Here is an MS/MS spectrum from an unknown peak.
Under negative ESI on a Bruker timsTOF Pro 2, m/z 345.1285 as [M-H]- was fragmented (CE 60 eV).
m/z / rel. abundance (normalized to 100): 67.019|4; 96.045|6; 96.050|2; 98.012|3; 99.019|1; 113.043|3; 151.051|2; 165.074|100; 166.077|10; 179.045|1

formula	C18H22N2O3S
groups	amide, furan, thiophene
smiles	O=C(CNC(=O)c1cc2c(s1)CCCCCC2)NCc1ccco1
